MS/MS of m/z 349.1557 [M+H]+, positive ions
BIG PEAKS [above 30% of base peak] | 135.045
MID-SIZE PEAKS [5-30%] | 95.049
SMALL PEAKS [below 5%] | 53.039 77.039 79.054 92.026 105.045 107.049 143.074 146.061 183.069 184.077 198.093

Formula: C21H20N2O3
Diagnostic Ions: 135.045 = methylenedioxybenzyl or methoxybenzoyl; 77.039 = phenyl
Smiles: COc1ccccc1C(=O)N1CCC(Oc2cccc3cccnc23)C1
Instrument: Orbitrap ID-X
Collision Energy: NCE 60
